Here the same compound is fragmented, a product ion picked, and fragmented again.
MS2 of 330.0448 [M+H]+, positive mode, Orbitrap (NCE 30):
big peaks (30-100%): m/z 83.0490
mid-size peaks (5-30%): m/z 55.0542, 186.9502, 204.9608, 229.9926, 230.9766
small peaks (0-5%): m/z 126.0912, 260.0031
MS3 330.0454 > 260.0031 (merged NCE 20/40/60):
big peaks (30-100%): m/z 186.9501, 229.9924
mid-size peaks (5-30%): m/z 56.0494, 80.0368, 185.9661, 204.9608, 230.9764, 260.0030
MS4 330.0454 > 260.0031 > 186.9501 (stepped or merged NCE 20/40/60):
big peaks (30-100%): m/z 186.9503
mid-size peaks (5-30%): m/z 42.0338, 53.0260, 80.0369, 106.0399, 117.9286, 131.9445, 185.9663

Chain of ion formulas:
C12H17BrN3O3+ -(C4H6O)-> C8H11BrN3O2+ -(C3H7NO)-> C5H4BrN2O+
{"formula": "C12H16BrN3O3", "smiles": "Cn1cc(Br)c(C(=O)N2CCOC3(CCOC3)C2)n1"}
